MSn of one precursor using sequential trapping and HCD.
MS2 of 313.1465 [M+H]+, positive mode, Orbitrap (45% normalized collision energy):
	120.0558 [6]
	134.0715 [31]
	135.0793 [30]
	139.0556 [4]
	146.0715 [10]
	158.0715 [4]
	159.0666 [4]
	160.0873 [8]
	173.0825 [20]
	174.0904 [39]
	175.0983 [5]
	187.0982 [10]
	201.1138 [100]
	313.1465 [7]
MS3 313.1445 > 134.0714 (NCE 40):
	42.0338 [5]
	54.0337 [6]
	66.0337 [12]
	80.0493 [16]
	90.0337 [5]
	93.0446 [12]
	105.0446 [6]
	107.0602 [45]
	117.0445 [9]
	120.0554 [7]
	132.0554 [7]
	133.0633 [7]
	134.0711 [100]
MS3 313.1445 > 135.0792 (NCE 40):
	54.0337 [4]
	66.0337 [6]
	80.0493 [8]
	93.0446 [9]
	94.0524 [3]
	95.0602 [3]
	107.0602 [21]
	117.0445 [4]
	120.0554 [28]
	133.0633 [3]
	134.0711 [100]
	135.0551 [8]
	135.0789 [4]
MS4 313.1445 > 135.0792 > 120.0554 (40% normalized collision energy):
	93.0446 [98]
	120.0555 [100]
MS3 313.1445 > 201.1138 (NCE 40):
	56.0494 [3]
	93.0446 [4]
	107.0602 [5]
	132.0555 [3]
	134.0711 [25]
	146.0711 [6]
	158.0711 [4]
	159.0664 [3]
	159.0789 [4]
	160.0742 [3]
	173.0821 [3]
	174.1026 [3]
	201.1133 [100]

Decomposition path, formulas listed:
C17H18FN4O+ -(C6H5FO)-> C11H13N4+
1. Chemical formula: C17H17FN4O
2. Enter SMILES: c1(NCCOc2ccc(F)cc2)nccn2nc(C3CC3)cc12
3. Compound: 2-cyclopropyl-N-[2-(4-fluorophenoxy)ethyl]pyrazolo[1,5-a]pyrazin-4-amine
